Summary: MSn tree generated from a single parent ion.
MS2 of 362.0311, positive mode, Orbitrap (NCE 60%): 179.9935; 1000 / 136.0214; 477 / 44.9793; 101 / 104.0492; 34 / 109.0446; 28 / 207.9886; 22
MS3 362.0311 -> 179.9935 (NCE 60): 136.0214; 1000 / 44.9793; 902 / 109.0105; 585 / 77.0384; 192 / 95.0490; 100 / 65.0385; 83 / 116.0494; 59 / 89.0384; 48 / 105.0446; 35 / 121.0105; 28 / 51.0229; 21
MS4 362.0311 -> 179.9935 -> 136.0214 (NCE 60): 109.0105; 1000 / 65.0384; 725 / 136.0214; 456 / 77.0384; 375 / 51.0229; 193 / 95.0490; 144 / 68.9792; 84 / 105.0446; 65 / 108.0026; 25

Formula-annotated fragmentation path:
C17H13FNO3S2+ -(C9H7FO3)-> C8H6NS2+ -(CS)-> C7H6NS+
Question: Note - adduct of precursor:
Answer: [M+H]+
Question: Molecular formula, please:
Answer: C17H12FNO3S2
Question: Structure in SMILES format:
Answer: O=C(CSc1nc2ccccc2s1)OCC(=O)c1ccc(F)cc1
